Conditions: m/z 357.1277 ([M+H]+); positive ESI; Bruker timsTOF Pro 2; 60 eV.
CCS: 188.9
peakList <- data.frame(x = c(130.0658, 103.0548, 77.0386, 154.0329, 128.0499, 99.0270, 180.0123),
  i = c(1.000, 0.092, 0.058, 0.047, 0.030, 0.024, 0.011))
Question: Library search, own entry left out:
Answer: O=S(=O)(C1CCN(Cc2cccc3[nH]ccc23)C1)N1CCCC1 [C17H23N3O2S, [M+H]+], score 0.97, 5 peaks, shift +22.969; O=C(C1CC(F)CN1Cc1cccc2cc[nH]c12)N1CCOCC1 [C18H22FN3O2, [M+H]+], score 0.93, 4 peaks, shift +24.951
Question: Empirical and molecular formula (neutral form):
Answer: C19H20N2O3S
Question: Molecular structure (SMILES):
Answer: CCOC(=O)c1cc(CC)sc1NC(=O)Cc1c[nH]c2ccccc12
